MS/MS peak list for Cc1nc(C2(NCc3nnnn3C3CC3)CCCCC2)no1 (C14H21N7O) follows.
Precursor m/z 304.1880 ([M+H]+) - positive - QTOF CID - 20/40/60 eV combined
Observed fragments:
77.0388 7 C6H5+
79.0543 31 C6H7+
81.0700 71 C6H9+
82.0651 3
95.0608 5 C5H7N2+
96.0812 2 C6H10N+
106.0655 8
110.0970 100 C7H12N+
111.0671 10 C4H7N4+
123.0923 100 C7H11N2+
137.1078 5 C8H13N2+
140.0937 28 C5H10N5+
152.1188 3 C8H14N3+
163.1239 16
165.1029 62 C9H13N2O+
194.1294 34 C10H16N3O+
220.1565 43 C11H18N5+
304.1883 2 C14H22N7O+
